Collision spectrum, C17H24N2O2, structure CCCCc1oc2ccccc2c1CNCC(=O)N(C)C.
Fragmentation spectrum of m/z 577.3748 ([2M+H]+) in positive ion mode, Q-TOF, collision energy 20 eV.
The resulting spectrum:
m/z 289.1921:100[C17H25N2O2+]  187.1112:56[C13H15O+]  103.0881:22[C4H11N2O+]  115.0869:8[C5H11N2O+]  145.0657:2[C10H9O+]
CCS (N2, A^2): 239.0
